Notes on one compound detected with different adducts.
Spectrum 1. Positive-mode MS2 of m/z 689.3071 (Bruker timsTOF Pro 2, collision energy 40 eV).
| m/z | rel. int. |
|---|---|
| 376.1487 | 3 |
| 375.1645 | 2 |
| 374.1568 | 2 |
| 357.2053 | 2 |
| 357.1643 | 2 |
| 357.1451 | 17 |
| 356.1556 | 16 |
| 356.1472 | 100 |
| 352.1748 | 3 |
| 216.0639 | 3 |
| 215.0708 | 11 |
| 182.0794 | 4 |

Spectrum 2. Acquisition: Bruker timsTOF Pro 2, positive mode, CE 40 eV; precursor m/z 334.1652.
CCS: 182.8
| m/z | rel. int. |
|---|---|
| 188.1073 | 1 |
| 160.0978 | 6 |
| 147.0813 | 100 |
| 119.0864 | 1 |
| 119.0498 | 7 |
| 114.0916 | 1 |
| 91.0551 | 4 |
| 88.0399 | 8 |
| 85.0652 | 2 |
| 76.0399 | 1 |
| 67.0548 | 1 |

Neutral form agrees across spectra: 333.1589 from 689.3071 as [2M+Na]+, 333.1579 from 334.1652 as [M+H]+.
1. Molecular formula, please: C18H23NO5
2. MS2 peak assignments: from the [M+H]+ precursor, 160.0978 C7H14NO3+, 147.0813 C10H11O+, 119.0498 C8H7O+, 91.0551 C7H7+, 88.0399 C3H6NO2+
3. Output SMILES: O=C(O)CN(C(=O)Cc1ccc2c(c1)CCCO2)C1CCOCC1
4. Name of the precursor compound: 2-[2-(3,4-dihydro-2H-1-benzopyran-6-yl)-N-(oxan-4-yl)acetamido]acetic acid
